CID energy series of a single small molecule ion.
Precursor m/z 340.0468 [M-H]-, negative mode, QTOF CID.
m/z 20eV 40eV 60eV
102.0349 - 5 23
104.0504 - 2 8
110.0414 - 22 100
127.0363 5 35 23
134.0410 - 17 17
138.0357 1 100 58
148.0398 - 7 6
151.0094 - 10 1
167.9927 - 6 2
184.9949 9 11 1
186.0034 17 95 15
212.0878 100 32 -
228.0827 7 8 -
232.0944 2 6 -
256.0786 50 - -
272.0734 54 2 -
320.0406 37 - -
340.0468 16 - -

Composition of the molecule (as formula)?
C15H13F2NO4S
SMILES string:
O=C(O)c1cccc(CNS(=O)(=O)Cc2c(F)cccc2F)c1
